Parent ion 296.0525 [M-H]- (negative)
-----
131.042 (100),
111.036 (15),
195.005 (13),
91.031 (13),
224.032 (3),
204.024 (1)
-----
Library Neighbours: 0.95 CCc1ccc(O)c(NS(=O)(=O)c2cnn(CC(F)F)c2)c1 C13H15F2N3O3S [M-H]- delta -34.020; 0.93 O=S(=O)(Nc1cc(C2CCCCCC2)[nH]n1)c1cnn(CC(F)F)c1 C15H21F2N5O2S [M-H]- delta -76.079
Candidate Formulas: C9H13F2N3O4S (+1.0 ppm), C11H17ClFNO3S (-1.3 ppm), C9H16FN3O3S2 (-6.5 ppm), C15H11N3O2S (+8.7 ppm), C17H12FNOS (-8.7 ppm); 58 CHNOPSFCl formulas within 10 ppm
Formula: C9H13F2N3O4S
Precursor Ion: C9H12F2N3O4S-
Smiles: CC(C(=O)O)N(C)S(=O)(=O)c1cnn(CC(F)F)c1
Instrument: Bruker timsTOF Pro 2
Collision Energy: 40 eV
Ccs: 155.8
